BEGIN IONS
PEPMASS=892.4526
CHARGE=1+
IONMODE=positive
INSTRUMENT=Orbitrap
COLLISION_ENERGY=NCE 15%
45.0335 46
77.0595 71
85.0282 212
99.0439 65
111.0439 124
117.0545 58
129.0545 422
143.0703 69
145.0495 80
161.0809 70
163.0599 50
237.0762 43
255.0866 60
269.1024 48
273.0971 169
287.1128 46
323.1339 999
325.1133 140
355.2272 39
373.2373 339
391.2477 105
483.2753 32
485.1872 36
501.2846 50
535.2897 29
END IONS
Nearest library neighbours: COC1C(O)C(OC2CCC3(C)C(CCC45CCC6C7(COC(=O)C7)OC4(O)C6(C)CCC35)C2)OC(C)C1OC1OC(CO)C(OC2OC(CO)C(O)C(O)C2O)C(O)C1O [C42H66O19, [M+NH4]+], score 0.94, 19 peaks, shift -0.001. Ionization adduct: [M+NH4]+. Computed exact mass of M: 874.4198. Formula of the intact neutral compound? C42H66O19. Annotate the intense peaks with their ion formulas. 391.2477 C23H35O5+; 373.2373 C23H33O4+; 325.1133 C12H21O10+; 145.0495 C6H9O4+; 129.0545 C6H9O3+; 99.0439 C5H7O2+; 85.0282 C4H5O2+; 77.0595 C3H9O2+. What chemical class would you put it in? Steroid lactones. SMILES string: COC1C(O)C(OC2CCC3(C)C(CCC4C3CCC35COC6(COC(=O)C6)C3CCC45O)C2)OC(C)C1OC1OC(CO)C(OC2OC(CO)C(O)C(O)C2O)C(O)C1O.
